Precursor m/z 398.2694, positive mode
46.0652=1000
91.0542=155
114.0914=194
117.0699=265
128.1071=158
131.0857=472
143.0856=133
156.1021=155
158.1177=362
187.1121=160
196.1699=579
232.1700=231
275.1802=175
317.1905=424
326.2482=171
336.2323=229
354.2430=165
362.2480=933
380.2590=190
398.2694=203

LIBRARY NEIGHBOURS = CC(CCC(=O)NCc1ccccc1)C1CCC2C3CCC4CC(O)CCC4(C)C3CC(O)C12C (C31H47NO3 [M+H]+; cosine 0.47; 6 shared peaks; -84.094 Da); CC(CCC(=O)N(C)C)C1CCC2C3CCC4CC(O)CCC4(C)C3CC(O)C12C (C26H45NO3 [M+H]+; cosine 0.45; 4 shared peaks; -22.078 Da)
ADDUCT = [M+H-H2O]+
CANDIDATE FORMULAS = C16H39FN5O4P (+0.8 ppm), C25H37NO4 (+1.0 ppm), C15H38FN7O3S (-3.4 ppm); 19 CHNOPSFCl formulas within 5 ppm
FORMULA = C25H37NO4
NEUTRAL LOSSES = H4O2 (two waters) to 362.2480
SMILES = CCNC(=O)CCCC=CCC1C(O)CC(O)C1C=CC(O)CCc1ccccc1
NAME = Bimatoprost
INSTRUMENT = Orbitrap ID-X
COLLISION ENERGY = 15% (normalized)
